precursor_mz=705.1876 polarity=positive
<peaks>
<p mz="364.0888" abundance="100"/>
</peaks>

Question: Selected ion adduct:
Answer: [2M+Na]+
Question: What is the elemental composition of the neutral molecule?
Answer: C15H14F3N3O3
Question: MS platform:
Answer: Bruker timsTOF Pro 2
Question: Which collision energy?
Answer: 40 eV
Question: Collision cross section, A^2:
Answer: 235.0
